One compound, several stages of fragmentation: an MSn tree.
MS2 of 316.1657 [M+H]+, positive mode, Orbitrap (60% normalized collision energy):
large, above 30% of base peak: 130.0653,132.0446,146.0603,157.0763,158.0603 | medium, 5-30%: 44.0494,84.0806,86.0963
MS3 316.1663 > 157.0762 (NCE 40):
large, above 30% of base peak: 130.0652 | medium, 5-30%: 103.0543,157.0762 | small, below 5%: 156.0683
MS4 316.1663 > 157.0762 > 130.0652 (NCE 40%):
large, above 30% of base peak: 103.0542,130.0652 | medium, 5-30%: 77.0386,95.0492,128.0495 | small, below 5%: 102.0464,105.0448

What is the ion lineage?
C17H22N3O3+ -(C7H13NO3)-> C10H9N2+ -(CHN)-> C9H8N+
formula	C17H21N3O3
class	Organoheterocyclic compounds > Indoles and derivatives > Pyrroloindoles
smiles	CC(C)CC1NC(=O)C2CC3(O)c4ccccc4NC3N2C1=O
